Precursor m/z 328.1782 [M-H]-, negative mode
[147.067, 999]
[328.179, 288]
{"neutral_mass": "329.1852", "formula": "C17H23N5O2", "precursor_ion": "C17H22N5O2-", "smiles": "Cc1cc2nccc(NC(=O)NC3(C4CCCCO4)CCC3)n2n1", "name": "1-{2-methylpyrazolo[1,5-a]pyrimidin-7-yl}-3-[1-(oxan-2-yl)cyclobutyl]urea", "instrument": "Bruker timsTOF Pro 2", "collision_energy": "20 eV", "ccs": "182.9"}
